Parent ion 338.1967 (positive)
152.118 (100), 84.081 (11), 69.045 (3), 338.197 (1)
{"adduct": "[M+H]+", "neutral_mass": "337.1903", "formula": "C19H23N5O", "fragments": "152.118 C8H14N3+; 84.081 C5H10N+; 69.045 C3H5N2+", "diagnostic_ions": "84.081 = tetrahydropyridinium (piperidine type)", "name": "2-(1H-imidazol-2-yl)-N-[2-(1H-indol-3-yl)ethyl]piperidine-1-carboxamide", "smiles": "O=C(NCCc1c[nH]c2ccccc12)N1CCCCC1c1ncc[nH]1", "instrument": "Orbitrap ID-X", "collision_energy": "15% (normalized)"}
